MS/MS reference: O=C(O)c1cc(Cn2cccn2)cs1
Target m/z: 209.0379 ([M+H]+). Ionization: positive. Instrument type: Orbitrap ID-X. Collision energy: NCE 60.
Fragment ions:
97.0108 100 C5H5S+
141.0009 84 C6H5O2S+
53.0386 40
44.9794 23
122.9902 18 C6H3OS+
94.9951 12 C5H3S+
68.9794 11
